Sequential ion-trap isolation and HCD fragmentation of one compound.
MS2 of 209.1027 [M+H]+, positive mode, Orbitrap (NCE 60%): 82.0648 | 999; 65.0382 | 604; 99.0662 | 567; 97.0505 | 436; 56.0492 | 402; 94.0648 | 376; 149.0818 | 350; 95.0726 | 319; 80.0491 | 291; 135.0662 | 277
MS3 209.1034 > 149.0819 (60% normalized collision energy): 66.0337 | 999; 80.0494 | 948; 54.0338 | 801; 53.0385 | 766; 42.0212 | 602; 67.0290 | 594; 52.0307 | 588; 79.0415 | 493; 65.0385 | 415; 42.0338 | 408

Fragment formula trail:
C9H13N4O2+ -(C2H4O2)-> C7H9N4+
{"formula": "C9H12N4O2", "smiles": "CC1=C(C(=O)O)C(C)n2ncnc2N1C"}
